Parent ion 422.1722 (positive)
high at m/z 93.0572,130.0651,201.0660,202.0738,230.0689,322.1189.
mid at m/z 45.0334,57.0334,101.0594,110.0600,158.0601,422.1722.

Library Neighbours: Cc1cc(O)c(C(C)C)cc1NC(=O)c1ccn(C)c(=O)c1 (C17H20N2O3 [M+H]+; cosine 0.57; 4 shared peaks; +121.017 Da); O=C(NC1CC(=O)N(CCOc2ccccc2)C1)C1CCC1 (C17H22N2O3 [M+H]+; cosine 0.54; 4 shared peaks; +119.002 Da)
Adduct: [M+H]+
Formula: C23H23N3O5
Fragments: 322.1189 C18H16N3O3+; 230.0689 C12H10N2O3+; 202.0738 C11H10N2O2+; 201.0660 C11H9N2O2+; 110.0600 C6H8NO+; 101.0594 C5H9O2+; 93.0572 C6H7N+; 57.0334 C3H5O+
Smiles: O=c1nc(OCC2COCCO2)cc2n1CCc1cc(OCc3ccccn3)ccc1-2
Name: GPR84 antagonist 8
Instrument: Orbitrap ID-X, MSn scans merged into one pseudo-MS2
Collision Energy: stepped or merged NCE 20/30/40/60
